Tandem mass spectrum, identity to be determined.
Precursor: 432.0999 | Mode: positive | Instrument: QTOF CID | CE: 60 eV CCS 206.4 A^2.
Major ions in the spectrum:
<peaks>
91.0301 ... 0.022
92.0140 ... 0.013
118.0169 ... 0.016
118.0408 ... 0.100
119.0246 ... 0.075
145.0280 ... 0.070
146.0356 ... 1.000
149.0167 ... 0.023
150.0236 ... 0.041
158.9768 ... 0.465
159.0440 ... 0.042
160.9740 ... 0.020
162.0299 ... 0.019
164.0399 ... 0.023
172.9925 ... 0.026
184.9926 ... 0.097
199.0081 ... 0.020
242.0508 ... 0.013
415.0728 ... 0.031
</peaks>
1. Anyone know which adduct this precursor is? [M+H]+
2. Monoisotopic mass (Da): 431.0916
3. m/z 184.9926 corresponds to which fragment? C9H7Cl2+
4. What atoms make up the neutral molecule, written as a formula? C20H19Cl2N5O2
5. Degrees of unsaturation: 13
6. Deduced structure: NC(=O)c1cnn2c(C(=O)N3CCC(Cc4cc(Cl)ccc4Cl)CC3)ccnc12
